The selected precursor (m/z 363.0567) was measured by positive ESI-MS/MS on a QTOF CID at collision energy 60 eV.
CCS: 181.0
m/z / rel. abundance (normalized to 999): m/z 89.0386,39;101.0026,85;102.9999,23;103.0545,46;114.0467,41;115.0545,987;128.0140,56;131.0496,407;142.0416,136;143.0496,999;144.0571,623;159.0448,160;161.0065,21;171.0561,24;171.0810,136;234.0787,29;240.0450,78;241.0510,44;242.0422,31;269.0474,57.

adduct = [M+H]+
formula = C17H15ClN2O3S
groups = aniline nitrogen; sulfonamide; benzene ring; pyridine; aryl chloride
smiles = CCOc1ccc2cc(S(=O)(=O)Nc3ccc(Cl)cn3)ccc2c1
